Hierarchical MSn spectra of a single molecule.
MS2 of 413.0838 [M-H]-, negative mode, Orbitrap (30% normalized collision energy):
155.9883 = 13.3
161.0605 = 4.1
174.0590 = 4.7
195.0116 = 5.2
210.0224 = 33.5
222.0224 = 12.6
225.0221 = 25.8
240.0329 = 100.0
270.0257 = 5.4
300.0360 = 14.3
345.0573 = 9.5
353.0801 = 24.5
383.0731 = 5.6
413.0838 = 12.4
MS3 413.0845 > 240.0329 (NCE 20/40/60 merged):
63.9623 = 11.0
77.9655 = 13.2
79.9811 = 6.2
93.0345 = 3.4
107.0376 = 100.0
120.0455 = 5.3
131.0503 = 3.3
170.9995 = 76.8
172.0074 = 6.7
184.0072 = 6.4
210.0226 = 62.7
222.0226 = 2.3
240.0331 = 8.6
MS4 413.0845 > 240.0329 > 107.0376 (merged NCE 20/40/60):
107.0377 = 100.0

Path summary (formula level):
C17H21N2O6S2- -(C7H11NO2S)-> C10H10NO4S-
1. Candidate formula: C17H22N2O6S2
2. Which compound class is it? Benzene and substituted derivatives
3. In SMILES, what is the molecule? N(O)C(=O)C1N(S(=O)(=O)c2ccc(OCC#CCO)cc2)CCSC1(C)C
4. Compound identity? Apratastat
